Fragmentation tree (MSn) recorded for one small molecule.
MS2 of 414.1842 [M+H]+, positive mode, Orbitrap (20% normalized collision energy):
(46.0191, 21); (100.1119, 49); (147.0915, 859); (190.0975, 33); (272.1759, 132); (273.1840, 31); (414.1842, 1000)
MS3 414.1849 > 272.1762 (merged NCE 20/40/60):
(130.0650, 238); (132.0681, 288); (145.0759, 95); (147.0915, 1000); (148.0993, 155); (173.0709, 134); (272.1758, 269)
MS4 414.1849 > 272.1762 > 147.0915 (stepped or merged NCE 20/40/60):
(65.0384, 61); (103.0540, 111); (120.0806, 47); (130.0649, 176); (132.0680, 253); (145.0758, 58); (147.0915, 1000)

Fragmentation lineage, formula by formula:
C22H28N3O3S+ -(C6H6O2S)-> C16H22N3O+ -(C7H11NO)-> C9H11N2+
- What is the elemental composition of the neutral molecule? C22H27N3O3S
- Structure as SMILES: c12ccc(NC(=O)NC3CCCCC3)cc1CCCN2S(=O)(=O)c1ccccc1
